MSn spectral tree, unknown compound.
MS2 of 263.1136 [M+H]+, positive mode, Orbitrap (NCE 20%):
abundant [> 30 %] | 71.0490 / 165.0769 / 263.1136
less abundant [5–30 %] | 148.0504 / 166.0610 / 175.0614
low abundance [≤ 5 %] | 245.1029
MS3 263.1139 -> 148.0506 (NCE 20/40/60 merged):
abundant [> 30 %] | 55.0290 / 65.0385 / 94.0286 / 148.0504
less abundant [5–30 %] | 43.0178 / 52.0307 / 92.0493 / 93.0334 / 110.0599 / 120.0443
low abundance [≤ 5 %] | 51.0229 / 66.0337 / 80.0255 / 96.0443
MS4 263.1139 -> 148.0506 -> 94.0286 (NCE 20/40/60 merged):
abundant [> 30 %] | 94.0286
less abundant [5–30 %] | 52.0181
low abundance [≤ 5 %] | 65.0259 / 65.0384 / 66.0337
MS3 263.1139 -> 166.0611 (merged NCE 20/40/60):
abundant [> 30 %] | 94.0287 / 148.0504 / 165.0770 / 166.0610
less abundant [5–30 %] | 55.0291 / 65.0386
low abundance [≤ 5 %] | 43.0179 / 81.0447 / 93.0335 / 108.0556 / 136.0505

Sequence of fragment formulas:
C12H15N4O3+ -(C5H9NO2)-> C7H6N3O+ -(C2H2N2)-> C5H4NO+
C12H15N4O3+ -(C5H7NO)-> C7H8N3O2+
Formula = C12H14N4O3
Smiles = O=C(NCc1nc(-c2ccco2)n[nH]1)C1CCCO1
